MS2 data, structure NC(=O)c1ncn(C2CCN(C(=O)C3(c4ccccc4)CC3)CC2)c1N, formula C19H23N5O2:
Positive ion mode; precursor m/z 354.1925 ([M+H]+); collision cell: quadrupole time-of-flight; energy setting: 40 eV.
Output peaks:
(228.1383, 3)
(200.1429, 3)
(186.0919, 8)
(145.0651, 17)
(117.0701, 100)
(115.0543, 8)
(110.0356, 2)
(91.0547, 4)
